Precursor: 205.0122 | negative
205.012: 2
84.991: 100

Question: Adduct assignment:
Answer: [M-H]-
Question: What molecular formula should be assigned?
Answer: C8H5F3O3
Question: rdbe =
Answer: 5
Question: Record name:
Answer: 2-(Trifluoromethoxy)benzoic acid
Question: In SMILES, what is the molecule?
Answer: O=C(O)c1ccccc1OC(F)(F)F
Question: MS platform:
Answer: Orbitrap ID-X
Question: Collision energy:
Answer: NCE 15/20/60 merged
